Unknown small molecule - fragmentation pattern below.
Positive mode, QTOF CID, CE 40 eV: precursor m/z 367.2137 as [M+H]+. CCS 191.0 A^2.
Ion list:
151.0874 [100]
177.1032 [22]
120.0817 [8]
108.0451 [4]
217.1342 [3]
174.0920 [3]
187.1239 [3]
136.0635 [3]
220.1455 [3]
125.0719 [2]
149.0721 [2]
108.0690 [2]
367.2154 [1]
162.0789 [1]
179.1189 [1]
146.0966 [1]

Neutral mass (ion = [M+H]+): 367.2137 - 1.0073 = 366.2064 Da.
Mass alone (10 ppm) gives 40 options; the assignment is C21H26N4O2, error +2.3 ppm, RDBE 11.
Formulas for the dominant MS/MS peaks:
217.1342 C13H17N2O+, loss of C8H10N2O
187.1239 C12H15N2+, loss of C9H12N2O2
177.1032 C10H13N2O+, loss of C11H14N2O
174.0920 C11H12NO+, loss of C10H15N3O
151.0874 C8H11N2O+, loss of C13H16N2O
120.0817 C8H10N+, loss of C13H17N3O2
108.0451 C6H6NO+, loss of C15H21N3O
Structural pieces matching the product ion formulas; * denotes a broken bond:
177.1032 *CCN(CC*)c1cc(OC)ccn1
174.0920 *C1CCN(c2ccc(C)cc2)C1=O
120.0817 *CN(*)c1ccc(C)cc1
108.0451 *c1cc(OC)ccn1
The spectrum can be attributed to 3-[4-(4-methoxypyridin-2-yl)piperazin-1-yl]-1-(4-methylphenyl)pyrrolidin-2-one, C21H26N4O2, COc1ccnc(N2CCN(C3CCN(c4ccc(C)cc4)C3=O)CC2)c1.
